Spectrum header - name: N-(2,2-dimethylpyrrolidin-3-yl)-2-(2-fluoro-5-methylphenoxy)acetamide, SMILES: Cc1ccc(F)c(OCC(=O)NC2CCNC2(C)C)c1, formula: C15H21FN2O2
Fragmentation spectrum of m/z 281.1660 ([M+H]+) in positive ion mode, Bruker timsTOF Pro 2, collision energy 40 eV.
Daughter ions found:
86.0968:13[C5H12N+] 91.0552:13 98.0969:46[C6H12N+] 109.0457:31[C7H6F+] 111.0607:23[C7H8F+] 124.0769:17 139.0561:100[C8H8FO+] 139.0994:40[C8H13NO+]
Collision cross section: 168.9
